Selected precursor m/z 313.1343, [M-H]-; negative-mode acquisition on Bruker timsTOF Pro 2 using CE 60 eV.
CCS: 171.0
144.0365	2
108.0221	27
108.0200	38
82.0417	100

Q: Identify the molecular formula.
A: C13H22N4O3S
Q: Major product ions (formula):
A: 108.0200 C4H2N3O-, 82.0417 C3H4N3-
Q: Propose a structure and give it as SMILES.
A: CCCCS(=O)(=O)N1CCC(n2ccc(NC(C)=O)n2)C1
